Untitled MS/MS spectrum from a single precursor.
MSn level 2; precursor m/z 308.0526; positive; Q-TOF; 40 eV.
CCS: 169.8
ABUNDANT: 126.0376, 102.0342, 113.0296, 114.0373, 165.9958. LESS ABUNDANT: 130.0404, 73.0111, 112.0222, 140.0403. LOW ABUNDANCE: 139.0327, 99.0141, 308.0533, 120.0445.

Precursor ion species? [M+H]+
Formula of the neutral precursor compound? C13H13N3O2S2
2D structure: Cc1csc(CCNS(=O)(=O)c2cccc(C#N)c2)n1
